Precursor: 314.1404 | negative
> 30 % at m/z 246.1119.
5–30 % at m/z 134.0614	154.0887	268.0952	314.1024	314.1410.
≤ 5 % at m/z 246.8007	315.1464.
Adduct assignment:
[M-H]-
Assigned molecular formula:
C18H21NO4
Annotated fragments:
154.0887 C8H12NO2-; 134.0614 C8H8NO-
Present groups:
carboxylic acid, amide, benzene ring, piperidine
Q: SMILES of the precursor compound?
O=C(O)C1CC12CCN(C(=O)Cc1ccc3c(c1)CCO3)CC2
Instrument:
Bruker timsTOF Pro 2
CE:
20 eV
